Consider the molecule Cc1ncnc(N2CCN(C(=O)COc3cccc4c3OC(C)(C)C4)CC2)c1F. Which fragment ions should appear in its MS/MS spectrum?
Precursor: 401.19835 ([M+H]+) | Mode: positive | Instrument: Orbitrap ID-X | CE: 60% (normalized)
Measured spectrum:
STRONG [> 30 %]: 126.05853 140.06164 153.06947 154.07721 195.10395
MEDIUM [5–30 %]: 112.04285 121.06450 128.06166 135.04384 138.04586 152.06163 166.07728
